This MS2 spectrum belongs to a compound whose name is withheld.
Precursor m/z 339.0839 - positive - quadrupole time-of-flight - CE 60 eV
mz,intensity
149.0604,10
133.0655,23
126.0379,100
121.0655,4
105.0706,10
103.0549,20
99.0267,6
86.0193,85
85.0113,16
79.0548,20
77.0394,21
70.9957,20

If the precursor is [M+H]+, then M = 339.0839 - 1.0073 = 338.0766 Da.
109 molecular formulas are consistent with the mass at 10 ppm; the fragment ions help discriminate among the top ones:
C8H15F4N4O4P -0.2 ppm, 100%
C15H16ClFN4S -0.6 ppm, 100%
C12H19FN2O4S2 -1.2 ppm, 100%
C7H11F5N6O4 +1.3 ppm, 100%
C15H18N2O3S2 +2.2 ppm, 100%
NOTE: C15H18N2O3S2 and C7H11F5N6O4 tie on coverage -> reporting C15H18N2O3S2 (+2.2 ppm, RDBE 8)
Candidate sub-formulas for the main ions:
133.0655 C9H9O+, loss of C6H10N2O2S2
126.0379 C6H8NS+, loss of C9H11NO3S
121.0655 C8H9O+, loss of C7H10N2O2S2
105.0706 C8H9+, loss of C7H10N2O3S2
103.0549 C8H7+, loss of C7H12N2O3S2
79.0548 C6H7+, loss of C9H12N2O3S2
77.0394 C6H5+, loss of C9H14N2O3S2; phenyl
These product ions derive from Cc1nc(CNS(=O)(=O)c2ccc3c(c2)CC(C)O3)sc1C, molecular formula C15H18N2O3S2.
